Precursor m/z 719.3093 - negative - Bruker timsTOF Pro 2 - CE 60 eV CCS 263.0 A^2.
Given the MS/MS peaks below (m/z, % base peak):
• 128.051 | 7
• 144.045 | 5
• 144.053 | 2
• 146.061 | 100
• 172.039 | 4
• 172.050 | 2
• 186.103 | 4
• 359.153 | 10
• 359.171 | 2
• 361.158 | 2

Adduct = [2M-H]-
Precursor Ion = C42H39N8O4-
Fragments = 359.153 C21H19N4O2-, 172.039 C10H6NO2-, 146.061 C9H8NO-, 144.045 C9H6NO-, 128.051 C9H6N-
Formula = C21H20N4O2
Rdbe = 14
Smiles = Cc1cc(C)n(-c2cccc(NC(=O)C3CC(=O)Nc4ccccc43)c2)n1
